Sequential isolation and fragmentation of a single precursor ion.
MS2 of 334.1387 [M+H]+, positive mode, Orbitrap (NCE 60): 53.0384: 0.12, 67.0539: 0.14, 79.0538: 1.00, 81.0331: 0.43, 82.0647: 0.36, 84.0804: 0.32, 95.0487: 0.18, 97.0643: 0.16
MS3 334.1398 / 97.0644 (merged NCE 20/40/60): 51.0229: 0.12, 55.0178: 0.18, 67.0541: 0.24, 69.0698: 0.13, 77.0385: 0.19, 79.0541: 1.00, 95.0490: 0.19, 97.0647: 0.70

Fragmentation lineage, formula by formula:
C16H20N3O5+, minus C10H11N3O4 gives C6H9O+
{"formula": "C16H19N3O5", "smiles": "O=C(NC1C2CN(C(=O)c3coc(=O)[nH]3)CC21)C1CC2CCC1O2"}
